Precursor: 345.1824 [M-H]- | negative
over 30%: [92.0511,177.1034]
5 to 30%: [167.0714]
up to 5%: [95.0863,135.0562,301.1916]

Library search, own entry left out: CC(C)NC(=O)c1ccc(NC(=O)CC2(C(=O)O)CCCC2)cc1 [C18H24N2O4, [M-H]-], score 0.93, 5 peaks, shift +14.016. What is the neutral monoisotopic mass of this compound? 346.1893. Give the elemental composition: C19H26N2O4. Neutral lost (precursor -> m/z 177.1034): C9H12O3. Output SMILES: CC(C)NC(=O)c1ccc(NC(=O)CC2(C(=O)O)CCCCC2)cc1. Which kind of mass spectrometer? Bruker timsTOF Pro 2. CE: 40 eV. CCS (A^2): 195.9.
